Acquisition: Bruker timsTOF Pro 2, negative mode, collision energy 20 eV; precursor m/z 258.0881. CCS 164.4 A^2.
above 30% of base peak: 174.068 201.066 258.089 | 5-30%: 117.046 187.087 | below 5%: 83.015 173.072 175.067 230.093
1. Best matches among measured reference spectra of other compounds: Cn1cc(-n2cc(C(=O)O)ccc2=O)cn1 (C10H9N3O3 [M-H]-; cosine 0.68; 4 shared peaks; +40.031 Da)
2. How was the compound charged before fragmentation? [M-H]-
3. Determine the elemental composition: C13H13N3O3
4. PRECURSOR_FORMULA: C13H12N3O3-
5. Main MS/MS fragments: 174.068 C9H8N3O-; 117.046 C7H5N2-
6. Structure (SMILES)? Cc1nnc(-c2cccc(NC(=O)C3(O)CC3)c2)o1
